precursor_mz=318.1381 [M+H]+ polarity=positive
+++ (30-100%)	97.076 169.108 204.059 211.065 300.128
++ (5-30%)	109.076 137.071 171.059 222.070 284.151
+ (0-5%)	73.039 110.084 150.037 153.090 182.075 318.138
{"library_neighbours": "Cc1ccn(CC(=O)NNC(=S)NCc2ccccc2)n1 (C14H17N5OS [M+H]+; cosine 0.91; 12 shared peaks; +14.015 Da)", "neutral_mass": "317.1310", "candidate_formulas": "C14H21ClFN3O2 (+0.6 ppm), C15H19N5OS (-0.7 ppm), C16H25Cl2NO (-1.6 ppm), C9H22Cl2FN7 (+3.3 ppm), C10H23NO10 (-4.3 ppm); 20 CHNOPSFCl formulas within 5 ppm", "formula": "C15H19N5OS", "fragments": "204.059 C10H10N3S+, 169.108 C7H13N4O+, 97.076 C5H9N2+", "smiles": "n1(CC(=O)NNC(=S)Nc2cccc(C)c2)nc(C)cc1C", "instrument": "Orbitrap ID-X", "collision_energy": "NCE 20%"}
